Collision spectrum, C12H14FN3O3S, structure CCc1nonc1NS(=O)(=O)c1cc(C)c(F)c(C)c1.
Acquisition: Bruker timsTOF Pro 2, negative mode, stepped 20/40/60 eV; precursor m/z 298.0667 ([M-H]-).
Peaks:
187.024	100	C8H8FO2S-
123.061	25	C8H8F-
203.018	9
227.029	6
298.067	5	C12H13FN3O3S-
243.025	5
CCS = 166.9
